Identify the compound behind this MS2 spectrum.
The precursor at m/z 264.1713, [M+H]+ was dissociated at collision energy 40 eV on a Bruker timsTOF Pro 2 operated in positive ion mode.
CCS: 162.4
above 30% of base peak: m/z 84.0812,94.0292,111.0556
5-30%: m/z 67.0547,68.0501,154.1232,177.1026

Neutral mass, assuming [M+H]+: 264.1713 - 1.0073 = 263.1640 Da.
At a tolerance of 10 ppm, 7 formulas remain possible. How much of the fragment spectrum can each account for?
C7H21N9S -0.1 ppm, 64%
C14H21N3O2 +2.5 ppm, 100%
C12H26NO3P -3.8 ppm, 73%
C9H22ClN7 +5.7 ppm, 84%
C7H18FN9O +8.3 ppm, 73%
best_formula=C14H21N3O2 ppm_error=+2.5 rdbe=6
Fragment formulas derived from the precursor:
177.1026 C10H13N2O+, loss of C4H9NO
154.1232 C9H16NO+, loss of C5H6N2O
111.0556 C5H7N2O+, loss of C9H15NO
94.0292 C5H4NO+, loss of C9H18N2O
84.0812 C5H10N+, loss of C9H12N2O2
68.0501 C4H6N+, loss of C10H16N2O2
67.0547 C5H7+, loss of C9H15N3O2
For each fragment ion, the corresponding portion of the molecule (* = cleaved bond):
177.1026 *C1CCCC1NC(=O)c1ccc[nH]1
154.1232 *C1CCCC1N1CCC(O)C1
111.0556 *NC(=O)c1ccc[nH]1
94.0292 *C(=O)c1ccc[nH]1
The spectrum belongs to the C14H21N3O2 compound O=C(NC1CCCC1N1CCC(O)C1)c1ccc[nH]1.
